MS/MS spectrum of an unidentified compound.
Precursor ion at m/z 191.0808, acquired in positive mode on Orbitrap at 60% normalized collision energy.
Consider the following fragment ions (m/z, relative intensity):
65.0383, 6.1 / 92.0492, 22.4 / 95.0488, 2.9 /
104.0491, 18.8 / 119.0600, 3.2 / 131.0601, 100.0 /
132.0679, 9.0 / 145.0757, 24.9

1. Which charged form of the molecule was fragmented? [M+H]+
2. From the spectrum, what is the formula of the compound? C10H10N2O2
3. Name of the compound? Procodazole
4. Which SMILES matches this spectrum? C(Cc1nc2ccccc2[nH]1)C(=O)O
